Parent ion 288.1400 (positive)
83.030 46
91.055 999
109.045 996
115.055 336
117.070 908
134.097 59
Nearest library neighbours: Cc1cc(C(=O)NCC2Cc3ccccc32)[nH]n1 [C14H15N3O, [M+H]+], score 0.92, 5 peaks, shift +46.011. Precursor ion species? [M+H]+. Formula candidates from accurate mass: C17H18FNO2 (+2.0 ppm), C14H19F2NO3 (-2.0 ppm), C9H17N7O4 (-5.1 ppm), C17H21NOS (-5.8 ppm), C9H23ClFN5S (-6.8 ppm); 23 CHNOPSFCl formulas within 10 ppm. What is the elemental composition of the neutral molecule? C17H18FNO2. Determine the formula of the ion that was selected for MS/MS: C17H19FNO2+. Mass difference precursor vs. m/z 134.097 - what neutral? C8H7FO2. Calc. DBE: 9. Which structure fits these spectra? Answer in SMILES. O=C(Cc1ccc(F)cc1)NCC(O)Cc1ccccc1. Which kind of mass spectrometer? Bruker timsTOF Pro 2. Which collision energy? 40 eV. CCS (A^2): 169.5.
